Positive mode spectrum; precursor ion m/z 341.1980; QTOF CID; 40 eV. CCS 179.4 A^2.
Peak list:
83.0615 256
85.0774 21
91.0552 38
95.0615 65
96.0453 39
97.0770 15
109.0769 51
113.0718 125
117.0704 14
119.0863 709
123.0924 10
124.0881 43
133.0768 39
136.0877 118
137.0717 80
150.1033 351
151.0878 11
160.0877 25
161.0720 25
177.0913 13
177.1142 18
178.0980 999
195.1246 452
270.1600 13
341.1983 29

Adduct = [M+H]+
Formula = C19H24N4O2
Fragments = 195.1246 C9H15N4O+; 178.0980 C9H12N3O+; 150.1033 C8H12N3+; 119.0863 C9H11+; 83.0615 C4H7N2+
Name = 2-(2,5-dimethylphenyl)-N-[(2R,3R)-2-(1-methyl-1H-imidazol-5-yl)-6-oxopiperidin-3-yl]acetamide
Smiles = Cc1ccc(C)c(CC(=O)NC2CCC(=O)NC2c2cncn2C)c1
